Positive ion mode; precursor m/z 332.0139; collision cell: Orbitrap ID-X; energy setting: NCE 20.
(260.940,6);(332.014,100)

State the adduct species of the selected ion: [M+H]+
Theoretical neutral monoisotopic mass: 331.0069
Which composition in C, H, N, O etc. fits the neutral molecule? C12H14INO2
Elemental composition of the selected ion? C12H15INO2+
Which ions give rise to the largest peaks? 260.940 C8H6IO2+
Enter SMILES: COc1cccc(C2=NC(C)(C)CO2)c1I
Name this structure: 2-(2-iodo-3-methoxyphenyl)-4,4-dimethyl-4,5-dihydro-1,3-oxazole
